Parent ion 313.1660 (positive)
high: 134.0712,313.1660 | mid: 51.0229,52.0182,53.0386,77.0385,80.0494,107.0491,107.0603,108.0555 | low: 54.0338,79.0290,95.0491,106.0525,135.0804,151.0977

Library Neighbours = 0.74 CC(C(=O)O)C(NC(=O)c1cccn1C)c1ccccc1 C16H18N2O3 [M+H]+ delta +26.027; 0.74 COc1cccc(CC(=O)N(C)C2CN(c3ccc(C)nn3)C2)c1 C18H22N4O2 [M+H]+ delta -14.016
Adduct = [M+H]+
Formula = C17H20N4O2
Fragments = 151.0977 C7H11N4+, 134.0712 C7H8N3+, 107.0603 C6H7N2+, 107.0491 C7H7O+, 80.0494 C5H6N+, 79.0290 C4H3N2+, 77.0385 C6H5+, 52.0182 C3H2N+
Smiles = CCOc1ccc(CC(=O)NC2CN(c3cnccn3)C2)cc1
Name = 2-(4-ethoxyphenyl)-N-[1-(pyrazin-2-yl)azetidin-3-yl]acetamide
Instrument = Orbitrap ID-X, MSn scans merged into one pseudo-MS2
Collision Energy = merged NCE 20/30/40/45/60
